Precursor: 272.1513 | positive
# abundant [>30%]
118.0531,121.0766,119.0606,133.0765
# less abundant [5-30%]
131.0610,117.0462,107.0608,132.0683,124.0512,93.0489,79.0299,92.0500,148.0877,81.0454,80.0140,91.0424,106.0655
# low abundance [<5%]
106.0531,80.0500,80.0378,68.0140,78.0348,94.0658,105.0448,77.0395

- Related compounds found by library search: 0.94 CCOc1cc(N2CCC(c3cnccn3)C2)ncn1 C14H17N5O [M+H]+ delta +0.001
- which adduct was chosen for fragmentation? [M+H]+
- Candidate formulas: C14H17N5O (+2.6 ppm), C10H22FNO6 (+3.3 ppm), C9H23FN3O3P (-7.7 ppm), C11H23F2NO2S (+8.4 ppm), C11H21N5OS (-9.8 ppm); 14 CHNOPSFCl formulas within 10 ppm
- What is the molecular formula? C14H17N5O
- Annotate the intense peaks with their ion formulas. 133.0765 C8H9N2+, 132.0683 C8H8N2+, 131.0610 C8H7N2+, 121.0766 C7H9N2+, 119.0606 C7H7N2+, 118.0531 C7H6N2+, 117.0462 C7H5N2+, 107.0608 C6H7N2+
- Elucidated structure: CCOc1cc(N2CCC(c3ncccn3)C2)ncn1
- MS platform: Bruker timsTOF Pro 2
- Collision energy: 60 eV
- Collision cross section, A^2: 164.3
